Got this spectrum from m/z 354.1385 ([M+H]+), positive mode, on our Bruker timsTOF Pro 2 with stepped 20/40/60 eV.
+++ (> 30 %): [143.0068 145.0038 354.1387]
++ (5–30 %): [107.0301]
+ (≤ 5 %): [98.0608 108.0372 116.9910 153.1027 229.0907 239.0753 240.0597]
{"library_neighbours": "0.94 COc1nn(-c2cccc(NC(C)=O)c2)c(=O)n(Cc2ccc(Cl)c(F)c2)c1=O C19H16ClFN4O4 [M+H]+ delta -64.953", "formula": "C17H21ClFN3O2", "rdbe": "8", "smiles": "O=C1CCCC(C(=O)NC2CCN(Cc3ccc(Cl)cc3F)C2)N1"}
